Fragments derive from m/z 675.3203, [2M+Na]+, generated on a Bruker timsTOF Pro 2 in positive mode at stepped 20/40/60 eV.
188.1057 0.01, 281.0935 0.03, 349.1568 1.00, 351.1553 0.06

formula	C16H26N2O3S
precursor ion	C32H52N4NaO6S2+
rdbe	5
smiles	N(C)(Cc1ccccc1OCC)S(=O)(=O)N(C)C(C)C1CC1
name	(1-cyclopropylethyl)({[(2-ethoxyphenyl)methyl](methyl)sulfamoyl})methylamine
